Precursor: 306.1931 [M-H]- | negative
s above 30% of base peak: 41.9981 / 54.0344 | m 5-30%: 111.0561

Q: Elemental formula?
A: C15H25N5O2
Q: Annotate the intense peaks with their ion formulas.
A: 111.0561 C5H7N2O-; 54.0344 C3H4N-; 41.9981 CNO-
Q: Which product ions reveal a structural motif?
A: 41.9981 = cyanate
Q: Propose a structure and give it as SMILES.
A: c1c(C(C)C)nn(C)c1C(=O)NC1CCN(C(=O)NCC)C1
Q: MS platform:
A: Orbitrap ID-X
Q: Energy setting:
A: NCE 60
